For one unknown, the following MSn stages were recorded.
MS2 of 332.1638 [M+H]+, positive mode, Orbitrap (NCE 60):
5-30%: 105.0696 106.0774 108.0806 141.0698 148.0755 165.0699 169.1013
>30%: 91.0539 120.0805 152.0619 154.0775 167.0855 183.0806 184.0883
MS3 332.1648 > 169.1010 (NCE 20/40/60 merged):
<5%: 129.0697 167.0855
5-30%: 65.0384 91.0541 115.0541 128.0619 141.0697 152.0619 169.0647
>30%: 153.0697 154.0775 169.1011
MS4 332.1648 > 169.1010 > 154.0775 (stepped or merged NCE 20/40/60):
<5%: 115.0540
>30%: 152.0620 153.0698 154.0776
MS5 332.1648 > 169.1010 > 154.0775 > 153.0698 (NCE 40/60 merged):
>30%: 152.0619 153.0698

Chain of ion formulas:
C22H22NO2+ -(C9H9NO2)-> C13H13+ -(CH3)-> C12H10+ -(H)-> C12H9+
{"formula": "C22H21NO2", "smiles": "Cc1ccc(-c2ccc(OCC(=O)Nc3cccc(C)c3)cc2)cc1", "name": "N-(3-methylphenyl)-2-[4-(4-methylphenyl)phenoxy]acetamide"}
